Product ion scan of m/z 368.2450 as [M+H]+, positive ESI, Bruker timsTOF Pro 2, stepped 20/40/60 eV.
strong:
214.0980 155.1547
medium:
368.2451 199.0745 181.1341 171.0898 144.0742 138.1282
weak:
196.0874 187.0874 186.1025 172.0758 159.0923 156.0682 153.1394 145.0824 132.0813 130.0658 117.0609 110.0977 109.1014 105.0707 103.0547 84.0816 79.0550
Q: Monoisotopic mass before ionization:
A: 367.2372
Q: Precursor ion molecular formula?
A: C21H30N5O+
Q: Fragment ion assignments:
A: 214.0980 C12H12N3O+; 199.0745 C11H9N3O+; 181.1341 C10H17N2O+; 155.1547 C9H19N2+; 138.1282 C9H16N+
Q: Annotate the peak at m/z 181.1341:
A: C10H17N2O+
Q: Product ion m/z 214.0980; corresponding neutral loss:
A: C9H18N2
Q: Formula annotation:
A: C21H29N5O
Q: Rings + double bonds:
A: 10
Q: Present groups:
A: secondary amine, urea, benzene ring, piperidine, pyrrolidine, pyrazole
Q: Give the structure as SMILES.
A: Cc1ccc(-n2cc(NC(=O)N3CCC(C4CCNC4)CC3)cn2)c(C)c1
Q: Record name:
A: N-[1-(2,4-dimethylphenyl)-1H-pyrazol-4-yl]-4-(pyrrolidin-3-yl)piperidine-1-carboxamide
